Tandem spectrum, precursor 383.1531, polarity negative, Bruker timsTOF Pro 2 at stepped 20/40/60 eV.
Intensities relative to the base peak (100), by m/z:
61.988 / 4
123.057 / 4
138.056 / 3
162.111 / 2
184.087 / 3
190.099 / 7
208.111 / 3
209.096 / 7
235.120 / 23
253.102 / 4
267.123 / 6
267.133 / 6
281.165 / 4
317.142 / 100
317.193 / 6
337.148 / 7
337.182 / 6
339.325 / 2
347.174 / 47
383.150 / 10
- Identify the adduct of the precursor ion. [M+HCOO]-
- Top-ranked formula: C16H20F2N4O2
- Which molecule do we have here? 4-(2,2-difluoroethyl)-N-({8-methylimidazo[1,2-a]pyridin-2-yl}methyl)morpholine-3-carboxamide
- Deduced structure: Cc1cccn2cc(CNC(=O)C3COCCN3CC(F)F)nc12
